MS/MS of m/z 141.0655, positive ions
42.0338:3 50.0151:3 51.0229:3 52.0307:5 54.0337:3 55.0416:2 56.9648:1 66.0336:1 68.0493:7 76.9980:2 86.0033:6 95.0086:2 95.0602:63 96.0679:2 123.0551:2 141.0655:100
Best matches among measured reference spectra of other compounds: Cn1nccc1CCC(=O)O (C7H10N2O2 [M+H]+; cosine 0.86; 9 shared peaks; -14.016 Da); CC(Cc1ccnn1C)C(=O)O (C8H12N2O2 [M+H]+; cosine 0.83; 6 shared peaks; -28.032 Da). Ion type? [M+H]+. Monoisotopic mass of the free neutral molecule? 140.0586. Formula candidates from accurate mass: C6H8N2O2 (-2.5 ppm). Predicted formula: C6H8N2O2. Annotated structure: Cn1nccc1CC(=O)O. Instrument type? Orbitrap ID-X, MSn scans merged into one pseudo-MS2. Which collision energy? NCE 15/20/30/40/60 merged.
